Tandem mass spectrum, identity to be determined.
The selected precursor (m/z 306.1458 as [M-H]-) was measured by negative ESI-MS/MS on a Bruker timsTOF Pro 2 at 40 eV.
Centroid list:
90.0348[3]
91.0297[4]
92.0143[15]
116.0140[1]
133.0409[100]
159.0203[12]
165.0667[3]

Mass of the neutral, [M-H]- basis: 306.1458 + 1.0073 = 307.1531 Da
Taking C15H21N3O4 from the 22 candidates at 10 ppm (-0.4 ppm error, RDBE 7).
Main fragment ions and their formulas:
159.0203 C8H3N2O2-, loss of C7H17NO2
133.0409 C7H5N2O-, loss of C8H15NO3
91.0297 C5H3N2-, loss of C10H17NO4
Rough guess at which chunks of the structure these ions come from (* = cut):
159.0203 *C(=O)Cc1cccc(NC(*)=O)n1
91.0297 *Nc1cccc(*)n1
Our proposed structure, COC(=O)Cc1cccc(NC(=O)NCCC2(O)CCC2)n1, matches the formula C15H21N3O4.
